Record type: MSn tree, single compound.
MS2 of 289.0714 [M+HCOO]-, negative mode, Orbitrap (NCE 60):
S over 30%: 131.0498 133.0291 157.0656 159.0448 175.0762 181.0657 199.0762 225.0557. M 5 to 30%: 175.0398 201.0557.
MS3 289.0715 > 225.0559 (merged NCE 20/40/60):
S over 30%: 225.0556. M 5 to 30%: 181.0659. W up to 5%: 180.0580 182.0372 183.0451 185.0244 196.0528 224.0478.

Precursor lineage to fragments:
C15H13O6- -(CH4O3)-> C14H9O3-
Q: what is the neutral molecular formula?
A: C14H12O4
Q: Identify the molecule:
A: Gnetol
Q: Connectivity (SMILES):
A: Oc1cc(O)cc(C=Cc2c(O)cccc2O)c1
